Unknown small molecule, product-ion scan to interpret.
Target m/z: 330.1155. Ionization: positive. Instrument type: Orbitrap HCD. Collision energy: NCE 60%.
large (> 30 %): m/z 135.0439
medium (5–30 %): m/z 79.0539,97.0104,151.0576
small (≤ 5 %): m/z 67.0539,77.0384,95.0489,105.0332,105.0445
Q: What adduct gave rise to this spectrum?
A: [M+H]+
Q: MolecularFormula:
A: C18H19NO3S
Q: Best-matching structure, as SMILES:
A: O=C(NCc1ccc2c(c1)OCO2)C1(c2cccs2)CCCC1
